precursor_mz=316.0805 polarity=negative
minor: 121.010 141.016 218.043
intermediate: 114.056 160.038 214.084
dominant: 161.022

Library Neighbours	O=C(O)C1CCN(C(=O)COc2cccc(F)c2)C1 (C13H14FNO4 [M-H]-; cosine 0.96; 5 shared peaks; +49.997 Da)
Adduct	[M-H]-
Formula	C14H14F3NO4
Fragments	218.043 C9H7F3NO2-, 214.084 C11H11F3N-, 161.022 C7H4F3O-, 114.056 C5H8NO2-
Smiles	O=C(O)C1CCN(C(=O)COc2cccc(C(F)(F)F)c2)C1
Instrument	Bruker timsTOF Pro 2
Collision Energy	40 eV
Ccs	180.1
